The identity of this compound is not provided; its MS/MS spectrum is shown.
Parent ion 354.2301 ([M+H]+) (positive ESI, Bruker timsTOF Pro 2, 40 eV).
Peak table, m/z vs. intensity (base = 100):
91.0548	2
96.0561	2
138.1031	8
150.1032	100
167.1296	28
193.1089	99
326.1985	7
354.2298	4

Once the [M+H]+ adduct is accounted for, M = 354.2301 - 1.0073 = 353.2228 Da.
For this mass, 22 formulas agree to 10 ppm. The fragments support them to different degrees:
C17H28FN5O2 +0.3 ppm, 100%
C18H32N3O2P -1.1 ppm, 100%
C19H32ClN3O -1.6 ppm, 100%
C20H27N5O +3.6 ppm, 100%
C19H31NO5 +7.4 ppm, 100%
Coverage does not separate C20H27N5O from C19H31NO5; the formula is C20H27N5O (+3.6 ppm, RDBE 10).
The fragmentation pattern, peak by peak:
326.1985 C18H24N5O+, loss of ethylene (C2H4)
193.1089 C9H13N4O+, loss of C11H15N
167.1296 C8H15N4+, loss of C12H13NO
150.1032 C8H12N3+, loss of C12H16N2O
138.1031 C7H12N3+, loss of C13H16N2O
Cleaved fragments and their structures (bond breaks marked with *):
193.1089 *C(=O)NCc1nnc2n1CCCCC2
167.1296 *NCc1nnc2n1CCCCC2
150.1032 *Cc1nnc2n1CCCCC2
138.1031 *c1nnc2n1CCCCC2
The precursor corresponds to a C20H27N5O species with structure O=C(NCc1nnc2n1CCCCC2)NCC1(c2ccccc2)CCC1.
